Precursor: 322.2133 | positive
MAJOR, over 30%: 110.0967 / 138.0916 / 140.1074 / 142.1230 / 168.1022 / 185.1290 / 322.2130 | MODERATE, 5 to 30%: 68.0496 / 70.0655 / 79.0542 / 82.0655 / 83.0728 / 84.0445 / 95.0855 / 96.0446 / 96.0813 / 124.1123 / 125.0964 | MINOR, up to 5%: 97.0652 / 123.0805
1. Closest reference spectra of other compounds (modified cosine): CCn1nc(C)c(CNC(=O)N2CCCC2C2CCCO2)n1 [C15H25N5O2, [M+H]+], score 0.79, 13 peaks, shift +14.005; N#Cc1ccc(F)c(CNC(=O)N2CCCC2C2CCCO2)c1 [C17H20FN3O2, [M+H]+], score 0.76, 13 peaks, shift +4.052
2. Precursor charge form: [M+H]+
3. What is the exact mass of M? 321.2052
4. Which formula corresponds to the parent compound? C17H27N3O3
5. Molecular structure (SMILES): CC1CC1N1CC(NC(=O)N2CCCC2C2CCCO2)CC1=O
6. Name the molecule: N-[1-(2-methylcyclopropyl)-5-oxopyrrolidin-3-yl]-2-(oxolan-2-yl)pyrrolidine-1-carboxamide
7. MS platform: Bruker timsTOF Pro 2
8. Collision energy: stepped 20/40/60 eV
9. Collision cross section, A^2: 182.4
